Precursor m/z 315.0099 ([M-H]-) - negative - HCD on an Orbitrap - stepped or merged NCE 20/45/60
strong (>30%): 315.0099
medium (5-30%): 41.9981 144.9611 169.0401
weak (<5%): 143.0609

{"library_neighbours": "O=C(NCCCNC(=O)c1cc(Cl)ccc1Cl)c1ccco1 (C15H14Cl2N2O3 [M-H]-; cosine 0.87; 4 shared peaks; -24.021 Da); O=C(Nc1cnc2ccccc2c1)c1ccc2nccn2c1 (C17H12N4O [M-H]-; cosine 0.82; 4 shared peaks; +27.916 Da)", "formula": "C16H10Cl2N2O", "fragments": "169.0401 C10H5N2O-; 144.9611 C6H3Cl2-; 143.0609 C9H7N2-; 41.9981 CNO-", "smiles": "O=C(Nc1cnc2ccccc2c1)c1ccc(Cl)c(Cl)c1"}
